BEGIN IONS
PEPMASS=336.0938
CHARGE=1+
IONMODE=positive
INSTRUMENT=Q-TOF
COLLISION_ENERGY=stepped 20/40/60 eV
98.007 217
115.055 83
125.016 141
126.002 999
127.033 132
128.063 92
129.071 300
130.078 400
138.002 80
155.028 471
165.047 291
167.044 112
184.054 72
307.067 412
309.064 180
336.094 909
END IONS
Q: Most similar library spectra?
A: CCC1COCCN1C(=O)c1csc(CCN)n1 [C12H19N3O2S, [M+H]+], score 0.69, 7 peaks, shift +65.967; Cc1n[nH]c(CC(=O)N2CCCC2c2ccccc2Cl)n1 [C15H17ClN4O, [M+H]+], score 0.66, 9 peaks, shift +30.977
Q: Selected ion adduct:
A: [M+H]+
Q: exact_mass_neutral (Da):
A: 335.0859
Q: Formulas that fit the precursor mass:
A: C16H18ClN3OS (+1.8 ppm), C17H16F2NO2P (-6.4 ppm), C18H19Cl2NO (+6.4 ppm), C12H24Cl2FNO2S (-7.0 ppm), C8H19F2N5O3S2 (-9.6 ppm); 80 CHNOPSFCl formulas within 10 ppm
Q: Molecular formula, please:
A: C16H18ClN3OS
Q: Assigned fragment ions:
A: 307.067 C15H16ClN2OS+; 155.028 C6H7N2OS+; 126.002 C5H4NOS+
Q: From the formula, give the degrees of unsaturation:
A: 9
Q: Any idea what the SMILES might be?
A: NCCc1nc(C(=O)N2CCCC2c2ccccc2Cl)cs1
Q: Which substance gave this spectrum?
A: 2-{4-[2-(2-chlorophenyl)pyrrolidine-1-carbonyl]-1,3-thiazol-2-yl}ethan-1-amine
